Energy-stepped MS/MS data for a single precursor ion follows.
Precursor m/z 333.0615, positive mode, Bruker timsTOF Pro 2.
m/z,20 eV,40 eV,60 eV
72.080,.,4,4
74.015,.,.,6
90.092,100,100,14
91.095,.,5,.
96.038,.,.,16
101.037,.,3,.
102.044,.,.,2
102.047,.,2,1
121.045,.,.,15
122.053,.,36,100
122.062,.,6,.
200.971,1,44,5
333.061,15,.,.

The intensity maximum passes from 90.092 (C4H12NO+) at low energy to 122.053 (C8H7F+) at high energy.
- Ionization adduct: [M+H]+
- Which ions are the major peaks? 200.971 C8H7BrF+; 122.053 C8H7F+; 121.045 C8H6F+; 96.038 C6H5F+; 90.092 C4H12NO+
- Neutral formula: C13H18BrFN2O2
- Best-matching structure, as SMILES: C(C)C(CO)NC(=O)NCCc1ccc(F)c(Br)c1
- Common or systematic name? 1-[2-(3-bromo-4-fluorophenyl)ethyl]-3-[(2S)-1-hydroxybutan-2-yl]urea
